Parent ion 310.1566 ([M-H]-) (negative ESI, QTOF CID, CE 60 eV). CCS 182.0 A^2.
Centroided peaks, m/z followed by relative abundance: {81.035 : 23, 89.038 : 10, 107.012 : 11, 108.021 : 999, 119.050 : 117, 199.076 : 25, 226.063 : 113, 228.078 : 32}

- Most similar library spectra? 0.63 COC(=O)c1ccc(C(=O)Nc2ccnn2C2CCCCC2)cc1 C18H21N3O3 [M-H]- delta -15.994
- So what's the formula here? C18H21N3O2
- Any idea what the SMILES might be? O=C(Nc1ccnn1C1CCCCC1)c1ccc2c(c1)COC2
